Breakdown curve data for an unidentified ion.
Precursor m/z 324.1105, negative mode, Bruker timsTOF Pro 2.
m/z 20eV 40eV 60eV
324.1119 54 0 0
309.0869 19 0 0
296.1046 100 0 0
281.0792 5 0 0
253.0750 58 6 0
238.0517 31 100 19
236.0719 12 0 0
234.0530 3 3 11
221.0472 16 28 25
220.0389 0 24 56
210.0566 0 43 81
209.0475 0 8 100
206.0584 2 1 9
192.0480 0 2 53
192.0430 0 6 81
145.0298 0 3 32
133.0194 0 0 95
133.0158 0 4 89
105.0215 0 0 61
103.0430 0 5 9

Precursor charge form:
[M-H]-
Determine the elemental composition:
C16H15N5O3
Inferred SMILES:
COc1cccc(C(=O)Nc2cccc(-c3nnn[nH]3)c2)c1OC
